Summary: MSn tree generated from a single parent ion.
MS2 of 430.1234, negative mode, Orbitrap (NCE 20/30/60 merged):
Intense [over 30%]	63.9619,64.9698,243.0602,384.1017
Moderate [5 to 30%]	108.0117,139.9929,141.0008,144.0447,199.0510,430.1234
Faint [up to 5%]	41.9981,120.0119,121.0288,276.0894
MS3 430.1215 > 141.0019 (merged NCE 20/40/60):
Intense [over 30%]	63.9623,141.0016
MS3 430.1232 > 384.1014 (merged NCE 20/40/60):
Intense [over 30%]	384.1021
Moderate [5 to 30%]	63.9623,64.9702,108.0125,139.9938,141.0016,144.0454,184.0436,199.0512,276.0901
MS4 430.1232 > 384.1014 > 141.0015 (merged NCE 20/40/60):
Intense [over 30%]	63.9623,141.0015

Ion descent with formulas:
C21H21FN3O4S- -(C2H3F)-> C19H18N3O4S-
ADDUCT: [M-H]-
FORMULA: C21H22FN3O4S
SMILES: O=C(NCCS(=O)(=O)N1CCN(c2ccccc2F)CC1)c1cc2ccccc2o1
